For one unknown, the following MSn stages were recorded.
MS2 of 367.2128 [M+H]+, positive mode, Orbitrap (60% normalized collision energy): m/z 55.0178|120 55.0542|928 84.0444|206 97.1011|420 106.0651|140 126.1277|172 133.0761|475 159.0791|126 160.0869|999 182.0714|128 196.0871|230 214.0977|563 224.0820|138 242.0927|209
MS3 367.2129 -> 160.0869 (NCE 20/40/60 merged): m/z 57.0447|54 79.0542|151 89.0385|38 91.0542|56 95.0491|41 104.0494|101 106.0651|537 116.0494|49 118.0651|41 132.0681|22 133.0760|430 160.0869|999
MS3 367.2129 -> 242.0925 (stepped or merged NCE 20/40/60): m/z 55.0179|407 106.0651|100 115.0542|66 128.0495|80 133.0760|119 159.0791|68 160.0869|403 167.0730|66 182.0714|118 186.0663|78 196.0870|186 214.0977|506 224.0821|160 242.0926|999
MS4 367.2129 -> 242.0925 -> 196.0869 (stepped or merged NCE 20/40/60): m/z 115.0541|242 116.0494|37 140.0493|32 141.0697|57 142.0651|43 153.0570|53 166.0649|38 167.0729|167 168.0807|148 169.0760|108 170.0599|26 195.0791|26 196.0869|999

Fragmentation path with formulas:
C21H27N4O2+ -(C12H17NO2)-> C9H10N3+
C21H27N4O2+ -(C8H15N)-> C13H12N3O2+ -(CH2O2)-> C12H10N3+
Neutral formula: C21H26N4O2
Structure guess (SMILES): c1(-c2[nH]ncc2NC(=O)C2CC(=O)N(C3CCC(C)CC3)C2)ccccc1
